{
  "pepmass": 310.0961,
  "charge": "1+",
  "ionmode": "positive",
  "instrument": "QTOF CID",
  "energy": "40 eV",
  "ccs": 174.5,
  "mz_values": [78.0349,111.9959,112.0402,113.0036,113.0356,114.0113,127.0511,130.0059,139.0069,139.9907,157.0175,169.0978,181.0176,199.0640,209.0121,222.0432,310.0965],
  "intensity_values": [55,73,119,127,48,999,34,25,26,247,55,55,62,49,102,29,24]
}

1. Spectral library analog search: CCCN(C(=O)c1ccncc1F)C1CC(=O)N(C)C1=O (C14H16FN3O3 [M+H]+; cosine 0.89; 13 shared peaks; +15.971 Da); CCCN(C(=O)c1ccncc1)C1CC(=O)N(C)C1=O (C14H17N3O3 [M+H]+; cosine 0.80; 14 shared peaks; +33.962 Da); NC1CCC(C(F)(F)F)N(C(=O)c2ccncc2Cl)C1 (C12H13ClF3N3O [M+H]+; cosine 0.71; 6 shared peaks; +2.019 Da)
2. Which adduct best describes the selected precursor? [M+H]+
3. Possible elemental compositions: C14H16ClN3O3 (+2.6 ppm), C13H16N3O4P (+3.2 ppm), C10H20ClF3NO2P (+5.2 ppm), C11H20ClN3O3S (-8.3 ppm), C15H11N5O3 (+8.5 ppm); 51 CHNOPSFCl formulas within 10 ppm
4. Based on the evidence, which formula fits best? C14H16ClN3O3
5. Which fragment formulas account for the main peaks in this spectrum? 209.0121 C9H6ClN2O2+, 139.9907 C6H3ClNO+, 114.0113 C5H5ClN+, 112.0402 C5H6NO2+, 111.9959 C5H3ClN+
6. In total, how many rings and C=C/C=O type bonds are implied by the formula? 8
7. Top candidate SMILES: CCCN(C(=O)c1ccncc1Cl)C1CC(=O)N(C)C1=O
